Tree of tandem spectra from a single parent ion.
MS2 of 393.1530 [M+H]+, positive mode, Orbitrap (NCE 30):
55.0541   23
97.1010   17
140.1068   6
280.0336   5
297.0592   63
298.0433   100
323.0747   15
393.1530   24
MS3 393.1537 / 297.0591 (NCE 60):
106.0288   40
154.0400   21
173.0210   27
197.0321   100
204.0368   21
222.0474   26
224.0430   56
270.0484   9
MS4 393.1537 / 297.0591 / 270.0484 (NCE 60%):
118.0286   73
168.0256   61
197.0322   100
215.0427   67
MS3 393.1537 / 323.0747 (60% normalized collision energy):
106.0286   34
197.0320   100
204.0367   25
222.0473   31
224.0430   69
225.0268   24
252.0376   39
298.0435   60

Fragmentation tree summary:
C19H20F3N4O2+, minus C7H12 gives C12H8F3N4O2+, minus CHN gives C11H7F3N3O2+
C19H20F3N4O2+, minus C5H10 gives C14H10F3N4O2+
FORMULA: C19H19F3N4O2
SMILES: CC1CCCC(C)N1C(=O)c1cc2nc(-c3ccco3)cc(C(F)(F)F)n2n1
